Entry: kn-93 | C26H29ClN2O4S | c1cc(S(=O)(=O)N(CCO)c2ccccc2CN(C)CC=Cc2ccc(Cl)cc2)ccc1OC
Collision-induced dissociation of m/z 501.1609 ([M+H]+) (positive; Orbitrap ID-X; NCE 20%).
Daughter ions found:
peak_mz	intensity	Ion
132.081	5	C9H10N+
148.076	4	C9H10NO+
149.084	2
151.031	100	C9H8Cl+
177.102	7	C10H13N2O+
178.110	5	C10H14N2O+
179.118	12	C10H15N2O+
180.058	18	C10H11ClN+
320.095	3	C16H18NO4S+
349.122	12	C17H21N2O4S+
501.161	99	C26H30ClN2O4S+
